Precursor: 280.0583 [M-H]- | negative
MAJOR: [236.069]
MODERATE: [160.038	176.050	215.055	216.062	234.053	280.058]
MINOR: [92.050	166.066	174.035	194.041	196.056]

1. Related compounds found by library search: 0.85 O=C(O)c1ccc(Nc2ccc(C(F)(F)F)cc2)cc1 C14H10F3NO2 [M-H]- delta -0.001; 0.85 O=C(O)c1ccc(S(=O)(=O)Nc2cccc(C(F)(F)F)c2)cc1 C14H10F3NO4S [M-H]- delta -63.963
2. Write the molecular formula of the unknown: C14H10F3NO2
3. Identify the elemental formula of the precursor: C14H9F3NO2-
4. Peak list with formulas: 236.069 C13H9F3N-, 234.053 C13H7F3N-, 216.062 C13H8F2N-, 215.055 C13H7F2N-, 194.041 C13H5FN-, 176.050 C13H6N-, 160.038 C7H5F3N-
5. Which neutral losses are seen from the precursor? CO2 (carbon dioxide) to 236.069, CH2O2 (formic acid (or H2O + CO)) to 234.053
6. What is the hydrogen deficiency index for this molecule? 9
7. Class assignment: Benzene and substituted derivatives / Benzoic acids and derivatives
8. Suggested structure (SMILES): O=C(O)c1ccccc1Nc1cccc(C(F)(F)F)c1
9. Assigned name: flufenamic acid
10. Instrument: Orbitrap ID-X, MSn scans merged into one pseudo-MS2
11. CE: NCE 20/30/40/60 merged
